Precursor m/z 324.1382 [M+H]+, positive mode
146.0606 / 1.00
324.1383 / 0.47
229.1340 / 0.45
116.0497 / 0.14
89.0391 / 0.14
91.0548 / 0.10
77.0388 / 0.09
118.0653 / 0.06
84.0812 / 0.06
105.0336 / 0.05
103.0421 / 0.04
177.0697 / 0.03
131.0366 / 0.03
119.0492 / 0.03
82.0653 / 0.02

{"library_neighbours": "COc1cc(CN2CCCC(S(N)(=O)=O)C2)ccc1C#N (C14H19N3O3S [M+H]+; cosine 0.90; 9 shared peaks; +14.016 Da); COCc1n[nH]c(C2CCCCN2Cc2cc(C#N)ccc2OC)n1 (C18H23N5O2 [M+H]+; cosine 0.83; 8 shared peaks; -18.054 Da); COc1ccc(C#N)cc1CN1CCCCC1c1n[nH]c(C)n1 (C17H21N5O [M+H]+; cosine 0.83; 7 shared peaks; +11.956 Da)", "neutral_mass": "323.1304", "formula": "C15H21N3O3S", "smiles": "CNS(=O)(=O)C1CCCN(Cc2ccc(C#N)c(OC)c2)C1", "name": "1-[(4-cyano-3-methoxyphenyl)methyl]-N-methylpiperidine-3-sulfonamide", "instrument": "Bruker timsTOF Pro 2", "collision_energy": "20/40/60 eV combined", "ccs": "181.4"}
